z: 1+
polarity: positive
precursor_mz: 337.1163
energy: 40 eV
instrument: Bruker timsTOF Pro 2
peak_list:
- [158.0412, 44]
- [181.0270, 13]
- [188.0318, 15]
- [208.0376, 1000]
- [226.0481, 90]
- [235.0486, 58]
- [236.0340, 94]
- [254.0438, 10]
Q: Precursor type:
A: [M+H]+
Q: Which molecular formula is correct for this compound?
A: C17H15F3N2O2
Q: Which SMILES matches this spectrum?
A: Fc1ccc(-c2ccc(C(=O)NC3CCOCC3)nc2)c(F)c1F
